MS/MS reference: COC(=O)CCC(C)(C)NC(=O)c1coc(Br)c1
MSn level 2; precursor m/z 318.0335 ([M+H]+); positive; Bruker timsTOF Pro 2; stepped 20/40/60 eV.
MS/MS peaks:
>30%: 97.0659; 129.0919; 172.9241; 189.9505. 5-30%: 69.0710; 116.9341; 118.9498; 144.9295; 146.9449; 286.0080.
CCS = 162.3
